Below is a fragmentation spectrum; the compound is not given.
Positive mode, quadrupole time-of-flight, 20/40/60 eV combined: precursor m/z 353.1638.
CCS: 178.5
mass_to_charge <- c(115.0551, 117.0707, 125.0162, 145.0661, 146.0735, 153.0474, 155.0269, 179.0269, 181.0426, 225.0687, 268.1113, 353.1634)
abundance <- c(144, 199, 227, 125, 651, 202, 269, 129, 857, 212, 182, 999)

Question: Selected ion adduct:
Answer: [M+H]+
Question: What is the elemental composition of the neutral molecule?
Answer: C18H25ClN2O3
Question: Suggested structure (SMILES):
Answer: CN1CCCN(Cc2cc(Cl)ccc2OCC2CCCO2)CC1=O
